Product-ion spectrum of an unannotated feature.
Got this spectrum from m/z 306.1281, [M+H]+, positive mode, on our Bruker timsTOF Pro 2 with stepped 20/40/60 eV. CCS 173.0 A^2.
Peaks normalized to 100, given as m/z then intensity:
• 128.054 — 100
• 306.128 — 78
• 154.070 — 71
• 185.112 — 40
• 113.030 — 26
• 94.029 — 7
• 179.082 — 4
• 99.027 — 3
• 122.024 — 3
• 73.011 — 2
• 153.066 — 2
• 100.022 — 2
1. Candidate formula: C15H19N3O2S
2. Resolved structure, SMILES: CCc1nc(C)c(C(C)N(C)C(=O)c2ncccc2O)s1
